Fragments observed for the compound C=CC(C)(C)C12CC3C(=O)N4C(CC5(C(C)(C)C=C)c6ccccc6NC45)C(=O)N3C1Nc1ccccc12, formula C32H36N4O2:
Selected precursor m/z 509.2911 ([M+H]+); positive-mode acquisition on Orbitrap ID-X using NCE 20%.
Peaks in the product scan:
198.1279	999
254.0928	76
266.1908	62
373.1664	545
385.1665	501
441.2289	441
453.2287	197
509.2914	83
